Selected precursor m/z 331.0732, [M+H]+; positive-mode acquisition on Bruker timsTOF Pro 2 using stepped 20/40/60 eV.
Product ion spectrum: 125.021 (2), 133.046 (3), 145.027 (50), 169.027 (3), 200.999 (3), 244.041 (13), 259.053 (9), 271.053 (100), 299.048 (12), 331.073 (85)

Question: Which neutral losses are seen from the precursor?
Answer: CH4O (methanol) to 299.048
Question: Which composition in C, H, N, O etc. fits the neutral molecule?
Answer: C14H13F3N2O2S
Question: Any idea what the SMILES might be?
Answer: COCC(=O)Nc1nc(C)c(Cc2ccc(F)c(F)c2F)s1
